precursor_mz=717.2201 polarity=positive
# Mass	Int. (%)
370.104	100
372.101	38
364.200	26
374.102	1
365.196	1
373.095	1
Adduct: [2M+Na]+
Formula: C16H18ClN5O2
Precursor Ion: C32H36Cl2N10NaO4+
Instrument: Bruker timsTOF Pro 2
Collision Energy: 20 eV
Ccs: 262.7
